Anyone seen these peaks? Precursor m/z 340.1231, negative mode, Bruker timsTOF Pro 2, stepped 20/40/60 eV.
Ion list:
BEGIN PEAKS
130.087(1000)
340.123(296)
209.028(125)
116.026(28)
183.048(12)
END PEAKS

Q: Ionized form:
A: [M-H]-
Q: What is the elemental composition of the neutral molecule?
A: C16H23NO5S
Q: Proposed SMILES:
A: CCS(=O)(=O)c1cccc(CC(=O)NC(CC(C)C)C(=O)O)c1
